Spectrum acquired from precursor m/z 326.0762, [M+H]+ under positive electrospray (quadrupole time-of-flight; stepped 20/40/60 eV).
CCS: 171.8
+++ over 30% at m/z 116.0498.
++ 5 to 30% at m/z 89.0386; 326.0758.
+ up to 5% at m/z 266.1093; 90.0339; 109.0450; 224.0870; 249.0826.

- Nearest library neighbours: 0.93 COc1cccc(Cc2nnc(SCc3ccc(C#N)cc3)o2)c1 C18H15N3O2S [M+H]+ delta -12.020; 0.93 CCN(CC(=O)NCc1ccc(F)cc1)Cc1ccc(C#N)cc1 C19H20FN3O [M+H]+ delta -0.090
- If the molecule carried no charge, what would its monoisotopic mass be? 325.0685
- What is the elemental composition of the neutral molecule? C17H12FN3OS
- Best-matching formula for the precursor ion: C17H13FN3OS+
- Assign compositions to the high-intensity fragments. 116.0498 C8H6N+; 89.0386 C7H5+
- Product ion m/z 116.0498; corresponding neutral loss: C9H7FN2OS
- Detected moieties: nitrile, thioether, benzene ring, aryl fluoride
- Can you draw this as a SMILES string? N#Cc1ccccc1CSc1nnc(Cc2cccc(F)c2)o1
